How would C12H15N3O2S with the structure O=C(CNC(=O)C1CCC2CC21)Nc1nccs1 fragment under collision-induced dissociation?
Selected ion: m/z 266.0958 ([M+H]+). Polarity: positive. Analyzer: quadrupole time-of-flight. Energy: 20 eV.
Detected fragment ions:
m/z 101.017, 100 / 166.087, 18 / 81.070, 15 / 138.092, 13 / 126.996, 7 / 158.038, 6 / 266.095, 6 / 110.097, 5
